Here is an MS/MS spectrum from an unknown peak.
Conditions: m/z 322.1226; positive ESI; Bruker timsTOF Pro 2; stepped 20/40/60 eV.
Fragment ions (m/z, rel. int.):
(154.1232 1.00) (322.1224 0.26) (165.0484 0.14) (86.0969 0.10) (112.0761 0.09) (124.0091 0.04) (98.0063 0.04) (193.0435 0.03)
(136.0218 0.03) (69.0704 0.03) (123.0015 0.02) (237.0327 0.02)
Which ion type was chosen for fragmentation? [M+H]+. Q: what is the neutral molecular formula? C15H19N3O3S. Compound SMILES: O=C(CCCn1c(-c2cccs2)noc1=O)N1CCCCC1.
